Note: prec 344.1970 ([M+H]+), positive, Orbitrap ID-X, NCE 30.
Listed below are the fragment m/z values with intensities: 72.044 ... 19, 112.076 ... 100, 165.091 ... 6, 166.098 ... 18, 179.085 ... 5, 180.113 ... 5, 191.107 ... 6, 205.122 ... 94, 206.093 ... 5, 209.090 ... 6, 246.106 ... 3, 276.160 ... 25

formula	C19H25N3O3
smiles	Cc1c(C)c2c(c(C)c1O)CCC(C)(C(=O)NCCn1cccn1)O2
